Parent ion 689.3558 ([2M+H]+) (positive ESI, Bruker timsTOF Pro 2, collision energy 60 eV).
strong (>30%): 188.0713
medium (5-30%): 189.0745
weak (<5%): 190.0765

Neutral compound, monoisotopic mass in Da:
344.1736
Give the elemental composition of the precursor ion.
C38H49N4O8+
Assign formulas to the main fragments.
188.0713 C11H10NO2+
The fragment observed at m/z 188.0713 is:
C11H10NO2+
Based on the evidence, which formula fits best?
C19H24N2O4
Number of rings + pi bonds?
9
Substructures:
ester, amide, lactam, benzene ring
What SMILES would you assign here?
c1cc(C(=O)OCC(=O)NC2CCCCC2)ccc1N1CCCC1=O
